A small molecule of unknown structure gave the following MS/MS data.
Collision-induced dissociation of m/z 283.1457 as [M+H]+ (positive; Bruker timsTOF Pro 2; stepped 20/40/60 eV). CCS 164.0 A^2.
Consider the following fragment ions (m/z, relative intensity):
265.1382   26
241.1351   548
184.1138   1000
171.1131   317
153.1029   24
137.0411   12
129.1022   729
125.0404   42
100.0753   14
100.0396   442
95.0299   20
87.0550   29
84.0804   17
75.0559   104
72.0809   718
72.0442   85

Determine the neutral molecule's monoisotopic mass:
282.1380
Formula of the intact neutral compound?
C14H19FN2O3
RDBE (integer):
6
Best-matching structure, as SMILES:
CCC(CNC(=O)CNC(C)=O)Oc1cccc(F)c1
